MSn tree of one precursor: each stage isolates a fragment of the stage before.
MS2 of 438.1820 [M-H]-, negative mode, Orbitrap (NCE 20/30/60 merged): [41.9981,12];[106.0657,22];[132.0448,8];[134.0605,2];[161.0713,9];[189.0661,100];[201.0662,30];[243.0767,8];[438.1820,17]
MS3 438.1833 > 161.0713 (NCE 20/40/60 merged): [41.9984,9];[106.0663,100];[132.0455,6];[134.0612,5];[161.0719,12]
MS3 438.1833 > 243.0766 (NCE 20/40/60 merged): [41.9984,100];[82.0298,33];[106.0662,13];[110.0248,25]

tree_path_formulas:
C27H24N3O3- -(C18H15NO2)-> C9H9N2O-
C27H24N3O3- -(C14H13N)-> C13H11N2O3-
1. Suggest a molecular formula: C27H25N3O3
2. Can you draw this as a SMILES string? Cc1cccc(N2C(=O)NC(CCC(=O)N3Cc4ccccc4-c4ccccc4C3)C2=O)c1
